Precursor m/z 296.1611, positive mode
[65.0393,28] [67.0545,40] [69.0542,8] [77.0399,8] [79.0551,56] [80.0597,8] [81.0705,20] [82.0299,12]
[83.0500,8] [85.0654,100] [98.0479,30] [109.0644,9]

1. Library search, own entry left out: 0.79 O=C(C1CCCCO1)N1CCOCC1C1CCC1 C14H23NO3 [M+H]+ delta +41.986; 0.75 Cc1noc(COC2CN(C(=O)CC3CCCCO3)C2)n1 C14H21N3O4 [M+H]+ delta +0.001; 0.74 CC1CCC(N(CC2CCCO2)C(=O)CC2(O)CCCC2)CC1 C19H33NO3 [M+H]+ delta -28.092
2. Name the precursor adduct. [M+H]+
3. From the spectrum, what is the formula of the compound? C14H21N3O4
4. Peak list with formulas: 98.0479 C4H6N2O+; 85.0654 C5H9O+; 79.0551 C6H7+; 67.0545 C5H7+; 65.0393 C5H5+
5. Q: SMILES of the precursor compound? Cc1nnc(COC2CN(C(=O)CC3CCCCO3)C2)o1
6. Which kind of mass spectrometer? Bruker timsTOF Pro 2
7. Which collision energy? 60 eV
8. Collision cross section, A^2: 169.9
